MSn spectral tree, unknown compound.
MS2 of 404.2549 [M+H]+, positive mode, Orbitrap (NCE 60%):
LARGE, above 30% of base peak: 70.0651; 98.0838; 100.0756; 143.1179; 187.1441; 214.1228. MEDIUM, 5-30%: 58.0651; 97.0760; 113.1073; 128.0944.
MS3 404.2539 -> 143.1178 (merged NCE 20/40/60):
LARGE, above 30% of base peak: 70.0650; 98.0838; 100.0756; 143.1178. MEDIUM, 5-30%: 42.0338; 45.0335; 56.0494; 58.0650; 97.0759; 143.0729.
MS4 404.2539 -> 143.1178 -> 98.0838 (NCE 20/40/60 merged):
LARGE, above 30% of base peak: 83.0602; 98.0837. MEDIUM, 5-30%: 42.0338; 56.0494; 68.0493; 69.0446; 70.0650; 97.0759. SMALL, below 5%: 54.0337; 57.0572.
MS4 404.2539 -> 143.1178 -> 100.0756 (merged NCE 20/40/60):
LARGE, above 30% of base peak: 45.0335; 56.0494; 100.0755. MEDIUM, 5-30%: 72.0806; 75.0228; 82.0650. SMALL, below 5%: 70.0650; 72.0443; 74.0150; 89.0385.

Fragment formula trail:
C22H34N3O4+ -(C15H19NO3)-> C7H15N2O+ -(C2H5O)-> C5H10N2+
C22H34N3O4+ -(C15H19NO3)-> C7H15N2O+ -(C2H5N)-> C5H10NO+
formula	C22H33N3O4
smiles	CCn1c(C)c(C(C)=O)c2cc(OCC(O)CN3CCN(CCO)CC3)ccc21
